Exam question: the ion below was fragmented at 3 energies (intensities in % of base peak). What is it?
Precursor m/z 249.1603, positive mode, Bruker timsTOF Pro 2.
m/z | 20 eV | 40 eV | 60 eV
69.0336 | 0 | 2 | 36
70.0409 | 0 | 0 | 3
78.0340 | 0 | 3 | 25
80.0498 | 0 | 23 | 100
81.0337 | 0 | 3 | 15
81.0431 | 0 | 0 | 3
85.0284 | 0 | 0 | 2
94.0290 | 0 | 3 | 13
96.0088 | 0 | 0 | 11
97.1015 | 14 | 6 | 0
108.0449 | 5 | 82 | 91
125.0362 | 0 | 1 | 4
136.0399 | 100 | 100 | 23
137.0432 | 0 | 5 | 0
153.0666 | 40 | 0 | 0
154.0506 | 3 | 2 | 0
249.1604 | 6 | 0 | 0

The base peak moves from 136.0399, C7H6NO2+, at the lowest energy to 80.0498, C5H6N+, at the highest.
So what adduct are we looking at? [M+H]+
Formula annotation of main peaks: 153.0666 C7H9N2O2+, 136.0399 C7H6NO2+, 108.0449 C6H6NO+, 97.1015 C7H13+, 96.0088 C4H2NO2+, 94.0290 C5H4NO+, 81.0337 C5H5O+, 80.0498 C5H6N+
From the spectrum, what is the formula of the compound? C14H20N2O2
Structure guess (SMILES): CC(NC(=O)c1ncoc1C1CC1)C1CCCC1
